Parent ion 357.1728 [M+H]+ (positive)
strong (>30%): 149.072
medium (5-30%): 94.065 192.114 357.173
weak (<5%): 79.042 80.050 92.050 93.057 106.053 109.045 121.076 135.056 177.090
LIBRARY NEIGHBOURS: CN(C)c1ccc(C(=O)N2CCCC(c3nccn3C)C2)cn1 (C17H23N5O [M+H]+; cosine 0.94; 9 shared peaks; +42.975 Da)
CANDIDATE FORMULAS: C13H29ClN4O3S (+1.8 ppm), C19H21FN4O2 (+1.9 ppm), C17H26FN2O3P (-2.8 ppm), C19H29FOS2 (+3.2 ppm), C12H26F2N6S2 (+7.5 ppm); 63 CHNOPSFCl formulas within 10 ppm
FORMULA: C19H21FN4O2
FRAGMENTS: 192.114 C10H14N3O+, 121.076 C7H9N2+, 109.045 C7H6F+
DIAGNOSTIC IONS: 109.045 = fluorobenzyl
SMILES: c1cc(CN2CCC(NC(=O)c3ccc(N(C)C)nc3)C2=O)ccc1F
INSTRUMENT: Bruker timsTOF Pro 2
COLLISION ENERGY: 20/40/60 eV combined
CCS: 197.7
